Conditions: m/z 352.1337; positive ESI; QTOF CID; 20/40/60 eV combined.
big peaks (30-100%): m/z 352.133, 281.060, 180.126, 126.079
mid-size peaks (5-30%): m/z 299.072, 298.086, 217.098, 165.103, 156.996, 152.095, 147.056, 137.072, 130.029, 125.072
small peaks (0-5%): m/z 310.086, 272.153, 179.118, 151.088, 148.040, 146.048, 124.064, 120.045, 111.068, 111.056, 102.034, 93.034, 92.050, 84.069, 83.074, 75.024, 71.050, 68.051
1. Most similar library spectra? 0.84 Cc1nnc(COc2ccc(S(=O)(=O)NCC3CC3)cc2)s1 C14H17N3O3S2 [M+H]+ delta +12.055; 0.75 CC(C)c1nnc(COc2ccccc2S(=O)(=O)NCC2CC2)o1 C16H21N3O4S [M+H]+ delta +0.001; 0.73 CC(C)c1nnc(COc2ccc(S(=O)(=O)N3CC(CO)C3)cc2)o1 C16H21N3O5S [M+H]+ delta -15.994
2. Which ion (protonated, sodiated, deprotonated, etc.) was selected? [M+H]+
3. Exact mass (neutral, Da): 351.1253
4. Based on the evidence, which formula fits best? C16H21N3O4S
5. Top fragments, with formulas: 281.060 C12H13N2O4S+, 217.098 C12H13N2O2+, 126.079 C6H10N2O+
6. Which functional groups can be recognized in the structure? sulfonamide, benzene ring
7. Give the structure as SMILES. CC(C)c1nnc(COc2ccc(S(=O)(=O)NCC3CC3)cc2)o1
8. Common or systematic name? N-(cyclopropylmethyl)-4-{[5-(propan-2-yl)-1,3,4-oxadiazol-2-yl]methoxy}benzene-1-sulfonamide
